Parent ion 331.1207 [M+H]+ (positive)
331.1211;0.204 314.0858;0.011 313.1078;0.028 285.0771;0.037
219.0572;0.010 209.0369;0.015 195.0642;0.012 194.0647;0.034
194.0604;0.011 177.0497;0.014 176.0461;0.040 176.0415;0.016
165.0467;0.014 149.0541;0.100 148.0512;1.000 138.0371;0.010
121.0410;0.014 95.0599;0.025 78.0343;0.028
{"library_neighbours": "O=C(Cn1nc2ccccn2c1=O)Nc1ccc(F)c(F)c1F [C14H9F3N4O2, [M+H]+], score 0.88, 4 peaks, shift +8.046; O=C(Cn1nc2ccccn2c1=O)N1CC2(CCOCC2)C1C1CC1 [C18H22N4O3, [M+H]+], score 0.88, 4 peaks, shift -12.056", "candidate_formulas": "C16H15FN4O3 (+1.8 ppm), C13H19ClF4N2O (+3.7 ppm), C15H20ClFN2O3 (-3.7 ppm), C16H15F5N2 (-6.4 ppm), C13H16F6N2O (-9.9 ppm); 66 CHNOPSFCl formulas within 10 ppm", "formula": "C16H15FN4O3", "smiles": "CCOc1cc(F)ccc1NC(=O)Cn1nc2ccccn2c1=O", "instrument": "Bruker timsTOF Pro 2", "collision_energy": "20 eV", "ccs": "234.2"}
